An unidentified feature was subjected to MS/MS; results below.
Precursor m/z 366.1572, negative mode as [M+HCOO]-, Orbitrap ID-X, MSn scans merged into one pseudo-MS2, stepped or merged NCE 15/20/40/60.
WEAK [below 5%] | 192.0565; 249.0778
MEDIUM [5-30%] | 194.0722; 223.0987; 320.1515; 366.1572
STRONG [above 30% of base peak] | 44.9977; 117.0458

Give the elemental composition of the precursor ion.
C19H20N5O3-
Can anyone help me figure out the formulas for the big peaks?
320.1515 C18H18N5O-, 194.0722 C12H8N3-, 117.0458 C7H5N2-
Annotate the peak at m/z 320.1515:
C18H18N5O-
Empirical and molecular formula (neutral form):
C18H19N5O
double_bond_equivalents:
12
Elucidated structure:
O=C(NCc1ccc(-n2cnc3ccccc32)nc1)NC1CCC1
